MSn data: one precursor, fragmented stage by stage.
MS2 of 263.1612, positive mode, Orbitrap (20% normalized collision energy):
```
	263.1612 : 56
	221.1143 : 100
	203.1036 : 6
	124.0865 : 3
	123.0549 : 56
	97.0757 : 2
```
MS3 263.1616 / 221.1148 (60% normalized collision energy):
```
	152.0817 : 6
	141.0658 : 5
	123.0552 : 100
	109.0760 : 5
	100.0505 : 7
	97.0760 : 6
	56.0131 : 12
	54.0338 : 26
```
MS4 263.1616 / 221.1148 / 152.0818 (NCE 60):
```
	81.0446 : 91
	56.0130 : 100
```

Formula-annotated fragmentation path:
C12H19N6O+, minus C3H6 gives C9H13N6O+, minus C2H3N3 gives C7H10N3O+
- The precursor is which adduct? [M+H]+
- Identify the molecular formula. C12H18N6O
- Molecular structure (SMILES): Cc1cc(C(=O)NCc2nncn2C(C)C)n(C)n1
